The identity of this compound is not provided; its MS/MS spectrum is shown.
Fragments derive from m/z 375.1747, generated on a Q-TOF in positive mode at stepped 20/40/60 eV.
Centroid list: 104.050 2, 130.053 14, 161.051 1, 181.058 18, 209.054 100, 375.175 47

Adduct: [M+H]+
Formula: C18H20F2N6O
Smiles: Cn1cnnc1C1CCCN(C(=O)c2ccc3c(c2)nc(C(F)F)n3C)C1
